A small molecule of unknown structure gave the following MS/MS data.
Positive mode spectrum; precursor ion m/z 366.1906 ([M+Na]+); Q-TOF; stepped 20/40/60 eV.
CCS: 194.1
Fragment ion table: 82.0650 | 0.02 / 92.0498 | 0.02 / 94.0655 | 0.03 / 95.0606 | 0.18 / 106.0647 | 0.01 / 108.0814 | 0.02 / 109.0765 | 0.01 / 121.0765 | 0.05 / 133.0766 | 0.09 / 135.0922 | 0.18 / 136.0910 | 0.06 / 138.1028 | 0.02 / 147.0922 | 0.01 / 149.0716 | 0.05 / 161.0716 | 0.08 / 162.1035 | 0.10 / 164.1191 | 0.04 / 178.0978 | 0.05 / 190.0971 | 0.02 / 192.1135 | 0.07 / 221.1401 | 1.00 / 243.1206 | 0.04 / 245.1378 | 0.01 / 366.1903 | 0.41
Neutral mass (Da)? 343.2008
Precursor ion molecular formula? C18H25N5NaO2+
Major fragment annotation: 221.1401 C11H17N4O+; 192.1135 C10H14N3O+; 178.0978 C9H12N3O+; 162.1035 C9H12N3+; 161.0716 C9H9N2O+; 135.0922 C8H11N2+; 133.0766 C8H9N2+; 95.0606 C5H7N2+
Determine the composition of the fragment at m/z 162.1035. C9H12N3+
Single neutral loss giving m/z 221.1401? C7H8NNaO
Write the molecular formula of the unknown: C18H25N5O2
What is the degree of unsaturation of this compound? 9
Functional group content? amide; tertiary amine; pyrrolidine; pyrazole
Proposed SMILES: O=C(NC)C1CN(Cc2noc3c2CCCC3)CC1c1cnn(C)c1
